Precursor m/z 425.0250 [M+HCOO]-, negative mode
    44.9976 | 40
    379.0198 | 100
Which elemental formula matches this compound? C18H13BrN4O. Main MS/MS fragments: 379.0198 C18H12BrN4O-. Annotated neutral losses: CH2O2 (formic acid from the adduct) to 379.0198. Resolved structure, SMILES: Cc1cc(NC(=O)c2cn(-c3ccc(C#N)cc3)cn2)ccc1Br. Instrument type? Orbitrap ID-X. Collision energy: NCE 20.
